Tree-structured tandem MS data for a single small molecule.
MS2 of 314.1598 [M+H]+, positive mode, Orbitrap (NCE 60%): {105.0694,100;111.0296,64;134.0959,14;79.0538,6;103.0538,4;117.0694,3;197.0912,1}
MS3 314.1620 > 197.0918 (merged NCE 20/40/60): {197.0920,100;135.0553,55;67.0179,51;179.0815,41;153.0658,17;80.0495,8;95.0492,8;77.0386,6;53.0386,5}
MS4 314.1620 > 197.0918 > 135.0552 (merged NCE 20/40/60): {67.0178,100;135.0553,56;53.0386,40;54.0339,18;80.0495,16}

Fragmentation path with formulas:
C16H20N5O2+ -(C9H9)-> C7H11N5O2+
{"formula": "C16H19N5O2", "smiles": "O=C1CN(CCc2ccccc2)C(=O)N1c1ncnn1C(C)C"}
